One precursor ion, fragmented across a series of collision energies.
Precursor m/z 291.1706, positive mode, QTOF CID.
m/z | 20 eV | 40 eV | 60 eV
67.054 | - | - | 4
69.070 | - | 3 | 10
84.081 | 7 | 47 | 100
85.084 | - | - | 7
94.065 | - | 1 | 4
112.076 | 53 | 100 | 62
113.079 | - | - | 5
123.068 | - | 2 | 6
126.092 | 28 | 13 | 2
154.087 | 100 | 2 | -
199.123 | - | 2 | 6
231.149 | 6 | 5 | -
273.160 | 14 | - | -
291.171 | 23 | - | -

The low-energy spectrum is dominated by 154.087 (C8H12NO2+), the high-energy spectrum by 84.081 (C5H10N+).
{"adduct": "[M+H]+", "fragments": "273.160 C16H21N2O2+; 154.087 C8H12NO2+; 126.092 C7H12NO+; 112.076 C6H10NO+; 84.081 C5H10N+", "formula": "C16H22N2O3", "smiles": "COc1ccc(C)cc1NC(=O)C1CCCN(C(C)=O)C1"}
